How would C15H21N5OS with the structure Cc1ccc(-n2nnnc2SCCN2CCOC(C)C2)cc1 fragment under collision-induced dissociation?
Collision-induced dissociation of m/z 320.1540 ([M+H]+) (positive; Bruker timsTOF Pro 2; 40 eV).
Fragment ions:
> 70.065/0.03
> 72.081/0.03
> 84.081/0.06
> 96.081/0.03
> 100.076/0.07
> 114.092/1.00
> 128.107/0.10
> 160.079/0.04
> 251.083/0.04
> 320.154/0.18
